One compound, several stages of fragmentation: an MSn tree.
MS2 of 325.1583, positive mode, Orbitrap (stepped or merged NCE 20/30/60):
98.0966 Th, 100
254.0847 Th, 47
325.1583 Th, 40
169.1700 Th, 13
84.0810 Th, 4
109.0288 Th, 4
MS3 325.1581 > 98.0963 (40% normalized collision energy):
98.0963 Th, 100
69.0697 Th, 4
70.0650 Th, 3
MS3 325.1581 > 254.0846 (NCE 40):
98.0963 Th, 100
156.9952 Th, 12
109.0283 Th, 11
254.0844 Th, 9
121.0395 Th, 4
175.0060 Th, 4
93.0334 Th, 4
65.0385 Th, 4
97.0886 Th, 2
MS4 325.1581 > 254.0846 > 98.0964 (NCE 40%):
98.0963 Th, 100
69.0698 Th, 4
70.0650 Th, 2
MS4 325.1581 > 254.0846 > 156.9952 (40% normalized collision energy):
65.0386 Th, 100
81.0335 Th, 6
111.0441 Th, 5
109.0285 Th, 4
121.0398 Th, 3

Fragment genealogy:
C16H25N2O3S+ -(C10H13NO3S)-> C6H12N+
C16H25N2O3S+ -(C4H9N)-> C12H16NO3S+ -(C6H4O3S)-> C6H12N+
C16H25N2O3S+ -(C4H9N)-> C12H16NO3S+ -(C6H11N)-> C6H5O3S+
1. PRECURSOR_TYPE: [M+H]+
2. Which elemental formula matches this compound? C16H24N2O3S
3. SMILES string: O=S(=O)(c1ccccc1O)N1CCC(CN2CCCC2)CC1
